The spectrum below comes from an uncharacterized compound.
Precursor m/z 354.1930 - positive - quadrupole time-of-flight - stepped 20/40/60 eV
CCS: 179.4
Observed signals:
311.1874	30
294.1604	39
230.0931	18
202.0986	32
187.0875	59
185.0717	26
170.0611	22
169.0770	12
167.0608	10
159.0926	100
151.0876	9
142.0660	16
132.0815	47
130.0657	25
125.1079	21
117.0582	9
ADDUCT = [M+H]+
NEUTRAL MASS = 353.1852
FRAGMENTS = 294.1604 C18H20N3O+; 202.0986 C11H12N3O+; 187.0875 C11H11N2O+; 159.0926 C10H11N2+; 132.0815 C9H10N+
DIAGNOSTIC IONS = 159.0926 = tryptophan immonium, 130.0657 = indolylmethyl (quinolinium)
FORMULA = C19H23N5O2
RDBE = 11
GROUPS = amide; nitrile; urea; benzene ring; indole; piperidine
SMILES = N#CCC1CCN(C(=O)C(Cc2c[nH]c3ccccc23)NC(N)=O)CC1
